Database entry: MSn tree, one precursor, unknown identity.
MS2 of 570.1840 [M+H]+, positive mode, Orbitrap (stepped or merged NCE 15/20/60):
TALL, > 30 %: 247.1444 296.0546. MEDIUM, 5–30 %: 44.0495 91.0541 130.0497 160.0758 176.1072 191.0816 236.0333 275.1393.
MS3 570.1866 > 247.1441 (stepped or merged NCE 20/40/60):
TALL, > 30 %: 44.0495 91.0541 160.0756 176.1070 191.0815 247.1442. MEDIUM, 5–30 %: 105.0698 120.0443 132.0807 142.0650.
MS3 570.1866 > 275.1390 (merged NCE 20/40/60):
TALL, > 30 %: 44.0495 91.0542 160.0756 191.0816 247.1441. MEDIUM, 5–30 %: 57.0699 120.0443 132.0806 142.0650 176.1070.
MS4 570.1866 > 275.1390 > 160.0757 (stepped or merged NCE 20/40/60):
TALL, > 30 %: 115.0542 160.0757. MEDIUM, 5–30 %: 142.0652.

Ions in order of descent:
C26H28F4N3O7+ -(C12H9F4NO5)-> C14H19N2O2+
C26H28F4N3O7+ -(C11H9F4NO4)-> C15H19N2O3+ -(C5H9NO2)-> C10H10NO+
What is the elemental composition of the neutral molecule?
C26H27F4N3O7
Structure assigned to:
Emricasan
Proposed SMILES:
CC(NC(=O)C(=O)Nc1ccccc1C(C)(C)C)C(=O)NC(CC(=O)O)C(=O)COc1c(F)c(F)cc(F)c1F
